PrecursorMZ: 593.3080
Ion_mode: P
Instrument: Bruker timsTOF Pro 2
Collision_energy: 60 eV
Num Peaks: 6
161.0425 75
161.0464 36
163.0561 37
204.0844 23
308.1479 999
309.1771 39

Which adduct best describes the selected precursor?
[2M+Na]+
Mass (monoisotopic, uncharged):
285.1590
Formula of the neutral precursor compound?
C15H19N5O
Main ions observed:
308.1479 C15H19N5NaO+, 161.0464 C7H5N4O+, 161.0425 C5H6N4NaO+
Elucidated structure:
Cn1ncnc1CNC(=O)NC1CC(c2ccccc2)C1
